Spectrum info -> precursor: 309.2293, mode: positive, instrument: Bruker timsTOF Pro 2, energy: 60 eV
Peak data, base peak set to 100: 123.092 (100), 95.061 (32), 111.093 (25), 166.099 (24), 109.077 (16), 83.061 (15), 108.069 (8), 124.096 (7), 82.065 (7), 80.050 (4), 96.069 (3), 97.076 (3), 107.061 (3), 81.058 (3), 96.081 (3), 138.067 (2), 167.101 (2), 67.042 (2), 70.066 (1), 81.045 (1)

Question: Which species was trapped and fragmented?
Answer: [M+H]+
Question: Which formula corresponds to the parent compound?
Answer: C16H28N4O2
Question: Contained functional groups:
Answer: urea, pyrazole
Question: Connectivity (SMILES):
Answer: CC1(C)CC(NC(=O)NCc2cn(C)nc2CC)C(C)(C)O1
